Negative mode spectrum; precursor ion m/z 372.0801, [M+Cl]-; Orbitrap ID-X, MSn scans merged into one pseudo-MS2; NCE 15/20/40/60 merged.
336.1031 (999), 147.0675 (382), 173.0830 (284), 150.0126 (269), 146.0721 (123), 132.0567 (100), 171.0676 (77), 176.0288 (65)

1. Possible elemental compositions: C16H15N7S (-0.8 ppm), C14H17FN5O2P (+0.9 ppm), C11H22ClF2NO6 (+1.0 ppm), C12H17F6NO3 (-1.7 ppm); 34 CHNOPSFCl formulas within 5 ppm
2. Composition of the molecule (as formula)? C16H15N7S
3. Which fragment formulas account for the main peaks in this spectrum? 336.1031 C16H14N7S-; 173.0830 C9H9N4-; 147.0675 C7H7N4-
4. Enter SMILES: Cc1cc(NC2CN(c3ncnc4ccsc34)C2)n2nccc2n1
